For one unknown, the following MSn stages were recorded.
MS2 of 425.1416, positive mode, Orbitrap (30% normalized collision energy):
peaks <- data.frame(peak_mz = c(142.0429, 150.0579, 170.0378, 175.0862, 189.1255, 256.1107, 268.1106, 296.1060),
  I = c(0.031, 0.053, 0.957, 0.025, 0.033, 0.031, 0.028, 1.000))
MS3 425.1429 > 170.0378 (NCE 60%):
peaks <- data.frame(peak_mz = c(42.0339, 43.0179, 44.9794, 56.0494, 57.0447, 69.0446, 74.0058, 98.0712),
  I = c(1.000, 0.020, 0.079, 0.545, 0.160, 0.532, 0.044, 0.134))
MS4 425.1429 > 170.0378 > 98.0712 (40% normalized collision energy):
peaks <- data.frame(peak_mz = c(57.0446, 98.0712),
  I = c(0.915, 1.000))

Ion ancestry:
C17H25N6O3S2+ -(C11H17N3O2S)-> C6H8N3OS+ -(C2OS)-> C4H8N3+
{"adduct": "[M+H]+", "formula": "C17H24N6O3S2", "smiles": "Cc1nnc(SCC(=O)Nc2ccccc2N2CCN(S(C)(=O)=O)CC2)n1C"}
